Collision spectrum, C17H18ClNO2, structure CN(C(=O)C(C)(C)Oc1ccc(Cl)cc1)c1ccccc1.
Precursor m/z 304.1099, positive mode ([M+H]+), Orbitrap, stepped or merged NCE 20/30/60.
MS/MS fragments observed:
69.0329 4 C4H5O+
91.0538 6 C7H7+
118.0647 7 C8H8N+
119.0854 4 C9H11+
133.0880 9 C9H11N+
148.1117 76 C10H14N+
176.1069 100 C11H14NO+
